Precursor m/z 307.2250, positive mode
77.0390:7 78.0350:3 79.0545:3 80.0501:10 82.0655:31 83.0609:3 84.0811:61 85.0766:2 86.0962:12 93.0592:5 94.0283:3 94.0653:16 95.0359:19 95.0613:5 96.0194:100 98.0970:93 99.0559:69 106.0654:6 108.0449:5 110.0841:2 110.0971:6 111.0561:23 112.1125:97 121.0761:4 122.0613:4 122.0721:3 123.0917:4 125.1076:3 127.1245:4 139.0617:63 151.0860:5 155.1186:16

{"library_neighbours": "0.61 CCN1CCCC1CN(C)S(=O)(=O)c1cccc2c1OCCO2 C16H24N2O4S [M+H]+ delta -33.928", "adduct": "[M+H]+", "candidate_formulas": "C13H31N4O2P (-2.4 ppm), C15H26N6O (+3.0 ppm), C14H31ClN4O (-3.0 ppm); 13 CHNOPSFCl formulas within 10 ppm", "formula": "C15H26N6O", "precursor_ion": "C15H27N6O+", "diagnostic_ions": "84.0811 = tetrahydropyridinium (piperidine type)", "groups": "amide, secondary amine, tertiary amine, piperidine, pyrrolidine", "smiles": "CC1CCN(CCNC(=O)c2cnnn2C2CCNCC2)C1", "instrument": "Bruker timsTOF Pro 2", "collision_energy": "60 eV", "ccs": "177.5"}
